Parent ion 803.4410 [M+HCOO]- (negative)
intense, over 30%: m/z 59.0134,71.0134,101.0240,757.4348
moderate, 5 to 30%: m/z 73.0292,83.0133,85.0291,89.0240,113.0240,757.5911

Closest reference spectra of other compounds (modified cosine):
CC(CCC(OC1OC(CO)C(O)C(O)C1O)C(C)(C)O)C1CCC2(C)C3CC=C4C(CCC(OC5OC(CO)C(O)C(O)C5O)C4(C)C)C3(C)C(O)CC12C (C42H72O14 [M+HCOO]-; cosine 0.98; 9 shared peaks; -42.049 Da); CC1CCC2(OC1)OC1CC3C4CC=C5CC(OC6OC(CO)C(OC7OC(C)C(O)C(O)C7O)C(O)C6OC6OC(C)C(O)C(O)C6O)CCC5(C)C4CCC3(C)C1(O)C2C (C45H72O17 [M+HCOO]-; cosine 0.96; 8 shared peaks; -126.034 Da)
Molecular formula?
C39H66O14
Precursor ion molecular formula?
C40H67O16-
Which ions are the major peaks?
757.4348 C39H65O14-; 101.0240 C4H5O3-; 59.0134 C2H3O2-
Which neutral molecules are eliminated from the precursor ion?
CH2O2 (formic acid from the adduct) to 757.4348
Which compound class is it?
Lipids and lipid-like molecules > Steroids and steroid derivatives
What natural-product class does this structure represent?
Terpenoids > Steroids > Furostane steroids
What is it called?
Anemarrhenasaponin I
Write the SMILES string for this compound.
CC(C)CCC1(O)OC2C(O)C3C4CCC5CC(OC6OC(CO)C(O)C(O)C6OC6OC(CO)C(O)C(O)C6O)CCC5(C)C4CCC3(C)C2C1C
Occurrence, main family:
Asparagaceae
Instrument:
Orbitrap ID-X
Energy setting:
stepped or merged NCE 15/20/60
